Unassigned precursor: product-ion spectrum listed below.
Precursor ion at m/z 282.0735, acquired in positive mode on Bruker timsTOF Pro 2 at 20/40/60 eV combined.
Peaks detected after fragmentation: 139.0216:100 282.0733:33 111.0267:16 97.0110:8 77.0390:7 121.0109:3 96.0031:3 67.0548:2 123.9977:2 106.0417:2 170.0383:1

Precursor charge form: [M+H]+. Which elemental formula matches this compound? C12H15N3OS2. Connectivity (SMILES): CCc1ccsc1C(=O)Nc1nnc(C(C)C)s1.
